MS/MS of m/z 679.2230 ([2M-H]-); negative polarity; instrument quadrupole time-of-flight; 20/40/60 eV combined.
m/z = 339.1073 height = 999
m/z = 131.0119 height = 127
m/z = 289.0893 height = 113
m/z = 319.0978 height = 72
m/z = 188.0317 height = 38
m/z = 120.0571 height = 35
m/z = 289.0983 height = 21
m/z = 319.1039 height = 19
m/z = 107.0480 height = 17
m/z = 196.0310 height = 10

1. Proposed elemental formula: C15H15F3N4O2
2. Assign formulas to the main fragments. 339.1073 C15H14F3N4O2-, 120.0571 C6H6N3-
3. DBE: 9
4. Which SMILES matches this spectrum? CN(CC1OCCC1c1ncn[nH]1)C(=O)c1cc(F)c(F)cc1F
5. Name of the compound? 2,4,5-trifluoro-N-methyl-N-{[(2S,3S)-3-(1H-1,2,4-triazol-5-yl)oxolan-2-yl]methyl}benzamide
